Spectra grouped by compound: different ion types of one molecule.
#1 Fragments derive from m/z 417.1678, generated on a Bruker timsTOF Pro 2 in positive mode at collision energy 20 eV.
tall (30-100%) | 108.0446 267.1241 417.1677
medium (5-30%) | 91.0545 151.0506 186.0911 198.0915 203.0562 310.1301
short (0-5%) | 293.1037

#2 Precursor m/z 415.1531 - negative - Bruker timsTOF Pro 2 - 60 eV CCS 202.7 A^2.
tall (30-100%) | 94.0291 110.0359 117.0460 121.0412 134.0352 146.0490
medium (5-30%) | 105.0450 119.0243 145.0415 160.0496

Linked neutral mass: 416.1605 from 417.1678 as [M+H]+; 416.1604 from 415.1531 as [M-H]-
1. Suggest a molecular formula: C22H20N6O3
2. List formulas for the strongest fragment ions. from the [M-H]- precursor, 145.0415 C8H5N2O-, 121.0412 C6H5N2O-, 117.0460 C7H5N2-, 94.0291 C5H4NO-
3. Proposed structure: Cc1c(C(=O)NCc2cccnc2OCc2ccccc2)cnn1-c1ccc(=O)[nH]n1
